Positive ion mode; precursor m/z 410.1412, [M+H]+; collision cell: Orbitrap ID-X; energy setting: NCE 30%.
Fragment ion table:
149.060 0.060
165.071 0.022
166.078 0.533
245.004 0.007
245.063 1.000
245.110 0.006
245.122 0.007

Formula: C23H23NO4S
Smiles: C(=O)(NC(c1ccccc1)c1cccc(S(C)(=O)=O)c1)c1cc(C)ccc1OC
